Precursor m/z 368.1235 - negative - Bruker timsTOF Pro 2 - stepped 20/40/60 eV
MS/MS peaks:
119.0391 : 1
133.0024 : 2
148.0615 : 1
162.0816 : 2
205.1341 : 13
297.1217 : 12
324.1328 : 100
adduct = [M-H]-
candidate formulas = C10H18F3N9OS (+0.2 ppm), C17H18F3N3O3 (+2.0 ppm), C16H23ClF3NO3 (-2.9 ppm), C17H21F2N3O2S (-4.0 ppm), C15H20FN5O3S (+10.0 ppm); 94 CHNOPSFCl formulas within 10 ppm
formula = C17H18F3N3O3
fragments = 324.1328 C16H17F3N3O-
smiles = OC(=O)c1cnn(-c2ccc(C(=O)N(CC)C(C)C)cc2)c1C(F)(F)F
